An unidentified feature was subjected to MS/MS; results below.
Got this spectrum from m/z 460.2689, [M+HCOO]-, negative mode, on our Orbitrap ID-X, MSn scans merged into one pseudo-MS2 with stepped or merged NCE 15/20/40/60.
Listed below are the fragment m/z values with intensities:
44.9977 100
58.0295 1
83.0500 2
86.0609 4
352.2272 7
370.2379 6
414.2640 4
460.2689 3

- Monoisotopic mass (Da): 415.2723
- Proposed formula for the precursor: C26H38NO6-
- Label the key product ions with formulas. 414.2640 C25H36NO4-; 370.2379 C23H32NO3-; 352.2272 C23H30NO2-; 86.0609 C4H8NO-
- State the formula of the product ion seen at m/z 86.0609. C4H8NO-
- What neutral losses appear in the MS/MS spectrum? CH2O2 (formic acid from the adduct) to 414.2640
- What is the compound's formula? C25H37NO4
- rdbe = 8
- To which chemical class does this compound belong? Eicosanoids
- List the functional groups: amide; alcohol; benzene ring
- Compound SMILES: CCNC(=O)CCCC=CCC1C(O)CC(O)C1C=CC(O)CCc1ccccc1
- Name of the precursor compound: Bimatoprost
